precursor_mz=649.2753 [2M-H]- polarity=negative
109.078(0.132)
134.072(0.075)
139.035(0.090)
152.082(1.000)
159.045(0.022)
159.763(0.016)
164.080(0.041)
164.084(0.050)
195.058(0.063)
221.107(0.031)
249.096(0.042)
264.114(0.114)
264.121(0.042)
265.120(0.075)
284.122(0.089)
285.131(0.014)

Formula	C16H18F3N3O
Groups	amide; benzene ring; pyrazole; trifluoromethyl
Smiles	CCCc1cc(C(=O)NCC(c2ccccc2)C(F)(F)F)[nH]n1
Instrument	Bruker timsTOF Pro 2
Collision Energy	60 eV
Ccs	237.8
